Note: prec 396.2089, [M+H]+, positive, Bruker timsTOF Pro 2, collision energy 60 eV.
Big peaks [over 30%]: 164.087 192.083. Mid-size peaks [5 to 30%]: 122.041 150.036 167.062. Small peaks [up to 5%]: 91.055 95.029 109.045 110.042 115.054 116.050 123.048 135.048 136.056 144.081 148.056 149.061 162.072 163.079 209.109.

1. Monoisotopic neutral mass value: 395.2009
2. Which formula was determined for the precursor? C23H27FN3O2+
3. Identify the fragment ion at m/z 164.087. C10H11FN+
4. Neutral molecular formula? C23H26FN3O2
5. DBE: 12
6. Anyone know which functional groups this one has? amide; lactam; aniline nitrogen; benzene ring; pyrrolidine; aryl fluoride
7. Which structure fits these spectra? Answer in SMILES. O=C(NC1CCCN(Cc2ccccc2)C1=O)c1ccc(N2CCCC2)c(F)c1
8. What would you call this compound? N-(1-benzyl-2-oxopiperidin-3-yl)-3-fluoro-4-(pyrrolidin-1-yl)benzamide
